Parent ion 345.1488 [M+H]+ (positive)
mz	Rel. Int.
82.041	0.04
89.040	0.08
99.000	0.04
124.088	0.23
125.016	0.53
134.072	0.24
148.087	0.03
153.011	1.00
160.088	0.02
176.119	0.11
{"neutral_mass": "344.1404", "formula": "C18H21ClN4O", "diagnostic_ions": "125.016 = chlorobenzyl", "smiles": "Cc1ccc(C(=O)NC2(c3nnc4n3CCCC4)CCC2)c(Cl)c1", "name": "2-chloro-4-methyl-N-(1-{5H,6H,7H,8H-[1,2,4]triazolo[4,3-a]pyridin-3-yl}cyclobutyl)benzamide", "instrument": "Bruker timsTOF Pro 2", "collision_energy": "60 eV", "ccs": "182.6"}
